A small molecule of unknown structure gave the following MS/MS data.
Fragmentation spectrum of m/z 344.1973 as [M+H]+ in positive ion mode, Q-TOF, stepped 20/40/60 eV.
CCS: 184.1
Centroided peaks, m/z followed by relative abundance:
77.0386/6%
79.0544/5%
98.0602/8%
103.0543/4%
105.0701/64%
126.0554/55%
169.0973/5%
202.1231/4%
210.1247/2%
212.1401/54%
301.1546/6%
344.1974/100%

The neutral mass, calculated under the [M+H]+ assumption, is 344.1973 - 1.0073 = 343.1900 Da.
Filtering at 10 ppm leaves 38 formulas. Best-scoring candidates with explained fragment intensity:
C19H25N3O3 +1.3 ppm, 100%
C13H26N7O2P +4.3 ppm, 100%
C12H22FN9O2 +5.8 ppm, 100%
Equal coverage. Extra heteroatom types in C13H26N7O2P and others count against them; C19H25N3O3 stands (+1.3 ppm, RDBE 9).
Peak-by-peak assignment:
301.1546 C17H21N2O3+, loss of C2H5N
212.1401 C10H18N3O2+, loss of C9H8O
126.0554 C6H8NO2+, loss of C13H18N2O
105.0701 C8H9+, loss of C11H17N3O3
98.0602 C5H8NO+, loss of C14H18N2O2
Thus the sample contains 1-(2-{4-[2-(2-methylphenyl)acetyl]piperazin-1-yl}ethyl)pyrrolidine-2,5-dione (C19H25N3O3), drawn as Cc1ccccc1CC(=O)N1CCN(CCN2C(=O)CCC2=O)CC1.
